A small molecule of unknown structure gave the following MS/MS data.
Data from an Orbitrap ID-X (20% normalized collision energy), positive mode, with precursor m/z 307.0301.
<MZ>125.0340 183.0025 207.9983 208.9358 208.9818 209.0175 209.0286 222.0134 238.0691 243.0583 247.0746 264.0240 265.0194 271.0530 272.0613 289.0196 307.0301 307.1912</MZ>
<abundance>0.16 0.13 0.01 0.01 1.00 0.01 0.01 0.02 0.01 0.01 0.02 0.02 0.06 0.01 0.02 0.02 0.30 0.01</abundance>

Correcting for [M+H]+, the parent compound comes out at 307.0301 - 1.0073 = 306.0228 Da.
Elemental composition C14H11ClN2O2S (-0.5 ppm, RDBE 10), picked from 40 formulas within 5 ppm.
Proposed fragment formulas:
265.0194 C12H10ClN2OS+, loss of C2H2O
208.9818 C10H6ClOS+, loss of C4H6N2O
183.0025 C9H8ClS+, loss of C5H4N2O2
125.0340 C5H5N2O2+, loss of C9H7ClS
Fragmentation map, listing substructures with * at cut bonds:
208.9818 *C(=O)c1sc2cc(C)ccc2c1Cl
183.0025 *c1sc2cc(C)ccc2c1Cl
125.0340 *C(=O)Nc1cc(C)on1
Identified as Cc1ccc2c(Cl)c(C(=O)Nc3cc(C)on3)sc2c1 (molecular formula C14H11ClN2O2S).
